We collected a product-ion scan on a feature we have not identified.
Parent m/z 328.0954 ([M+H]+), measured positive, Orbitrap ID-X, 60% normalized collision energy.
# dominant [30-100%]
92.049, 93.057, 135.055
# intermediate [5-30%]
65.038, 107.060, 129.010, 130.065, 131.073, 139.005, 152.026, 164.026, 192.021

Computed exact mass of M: 327.0887. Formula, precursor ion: C16H15ClN5O+. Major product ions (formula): 135.055 C7H7N2O+; 93.057 C6H7N+; 92.049 C6H6N+. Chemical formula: C16H14ClN5O. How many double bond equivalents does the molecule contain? 12. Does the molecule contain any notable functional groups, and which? amide, benzene ring, pyridine, aryl chloride. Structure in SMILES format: Cc1c(C(=O)NCc2cccnc2)nnn1-c1cccc(Cl)c1.
